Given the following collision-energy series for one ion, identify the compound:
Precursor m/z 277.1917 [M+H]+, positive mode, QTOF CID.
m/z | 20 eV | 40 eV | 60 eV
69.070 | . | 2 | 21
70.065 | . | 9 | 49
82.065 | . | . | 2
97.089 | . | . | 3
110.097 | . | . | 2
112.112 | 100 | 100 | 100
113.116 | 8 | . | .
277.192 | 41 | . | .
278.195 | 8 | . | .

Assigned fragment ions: 112.112 C7H14N+; 70.065 C4H8N+; 69.070 C5H9+. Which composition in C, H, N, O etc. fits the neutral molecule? C16H24N2O2. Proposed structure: C(=O)(CCN1CCC(C)CC1)Nc1ccccc1OC.
